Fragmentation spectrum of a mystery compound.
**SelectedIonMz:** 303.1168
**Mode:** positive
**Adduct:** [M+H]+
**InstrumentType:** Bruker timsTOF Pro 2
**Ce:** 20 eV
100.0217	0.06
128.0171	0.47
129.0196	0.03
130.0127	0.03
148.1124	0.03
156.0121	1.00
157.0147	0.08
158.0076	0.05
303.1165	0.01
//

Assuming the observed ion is [M+H]+, M is 303.1168 - 1.0073 = 302.1095 Da.
How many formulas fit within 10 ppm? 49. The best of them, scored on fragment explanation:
C10H17F3N2O5 +1.9 ppm, 93%
C16H18N2O2S +2.1 ppm, 97%
C11H19ClN6S +4.9 ppm, 93%
Scoring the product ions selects C16H18N2O2S (mass error +2.1 ppm, RDBE 9).
Assign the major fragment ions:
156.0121 C6H6NO2S+, loss of C10H13N
148.1124 C10H14N+, loss of C6H5NO2S
128.0171 C5H6NOS+, loss of C11H13NO
100.0217 C4H6NS+, loss of C12H13NO2
Note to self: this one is Cc1ccc2c(c1)CCCN2C(=O)Cn1c(C)csc1=O, C16H18N2O2S.
